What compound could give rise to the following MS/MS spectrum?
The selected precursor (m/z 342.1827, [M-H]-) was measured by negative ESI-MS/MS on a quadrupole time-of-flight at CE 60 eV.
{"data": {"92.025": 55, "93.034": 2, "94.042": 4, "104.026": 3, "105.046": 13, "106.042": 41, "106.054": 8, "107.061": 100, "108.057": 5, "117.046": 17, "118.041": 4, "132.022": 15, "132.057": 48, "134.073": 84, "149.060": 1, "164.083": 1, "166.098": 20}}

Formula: C19H25N3O3
Smiles: CCCOc1cccc(CC(=O)N2CC(OC)CC2c2ncc[nH]2)c1
